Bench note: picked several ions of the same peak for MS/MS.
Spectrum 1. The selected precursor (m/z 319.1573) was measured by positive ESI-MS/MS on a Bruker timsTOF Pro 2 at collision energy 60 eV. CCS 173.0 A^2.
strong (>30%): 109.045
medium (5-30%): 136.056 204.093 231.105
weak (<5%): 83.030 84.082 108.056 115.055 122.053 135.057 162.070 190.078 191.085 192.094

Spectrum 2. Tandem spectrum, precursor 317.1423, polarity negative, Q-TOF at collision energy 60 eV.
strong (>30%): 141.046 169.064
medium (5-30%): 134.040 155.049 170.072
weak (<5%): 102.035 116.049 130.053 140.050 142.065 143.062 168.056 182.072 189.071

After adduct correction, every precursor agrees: 318.1500 from 319.1573 as [M+H]+, 318.1496 from 317.1423 as [M-H]-.
1. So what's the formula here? C16H19FN4O2
2. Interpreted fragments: from the [M+H]+ precursor, 231.105 C12H12FN4+, 204.093 C11H11FN3+, 190.078 C10H9FN3+, 109.045 C7H6F+, 84.082 C5H10N+
3. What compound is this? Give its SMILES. CCC(C(=O)O)N1CCn2c(Cc3ccccc3F)nnc2C1
